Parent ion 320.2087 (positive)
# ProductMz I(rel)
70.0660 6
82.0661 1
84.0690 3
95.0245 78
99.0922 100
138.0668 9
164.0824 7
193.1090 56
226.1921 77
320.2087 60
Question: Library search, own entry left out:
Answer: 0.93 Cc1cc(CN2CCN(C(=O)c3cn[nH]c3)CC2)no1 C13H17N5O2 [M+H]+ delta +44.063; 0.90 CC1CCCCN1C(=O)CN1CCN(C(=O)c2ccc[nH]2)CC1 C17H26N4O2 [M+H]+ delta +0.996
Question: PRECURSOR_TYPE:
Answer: [M+H]+
Question: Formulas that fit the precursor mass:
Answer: C16H25N5O2 (+1.9 ppm), C14H30N3O3P (-3.3 ppm), C15H30ClN3O2 (-3.9 ppm), C11H26ClN9 (+4.6 ppm), C15H29NO6 (+6.1 ppm); 11 CHNOPSFCl formulas within 10 ppm
Question: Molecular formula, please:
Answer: C16H25N5O2
Question: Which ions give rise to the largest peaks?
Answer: 226.1921 C12H24N3O+, 99.0922 C5H11N2+, 95.0245 C4H3N2O+
Question: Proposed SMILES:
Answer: C1CCCC(NC(=O)CN2CCN(C(=O)c3cn[nH]c3)CC2)C1
Question: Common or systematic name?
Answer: N-cyclohexyl-2-[4-(1H-pyrazole-4-carbonyl)piperazin-1-yl]acetamide
Question: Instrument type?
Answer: Bruker timsTOF Pro 2
Question: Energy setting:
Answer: stepped 20/40/60 eV
Question: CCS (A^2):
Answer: 189.7
